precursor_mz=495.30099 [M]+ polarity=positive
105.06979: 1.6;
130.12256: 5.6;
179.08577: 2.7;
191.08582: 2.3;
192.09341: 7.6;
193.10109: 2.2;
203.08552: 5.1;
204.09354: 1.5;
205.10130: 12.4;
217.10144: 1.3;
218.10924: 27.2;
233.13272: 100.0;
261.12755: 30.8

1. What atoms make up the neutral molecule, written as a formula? C33H39N2O2+
2. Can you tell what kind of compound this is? Anilides
3. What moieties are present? amide; quaternary ammonium; benzene ring
4. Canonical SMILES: c1cc2c(cc1-c1ccc(C)cc1)C=C(C(=O)Nc1ccc(C[N+](C)(C)C3CCOCC3)cc1)CCC2
5. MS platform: Orbitrap ID-X
6. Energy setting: NCE 60
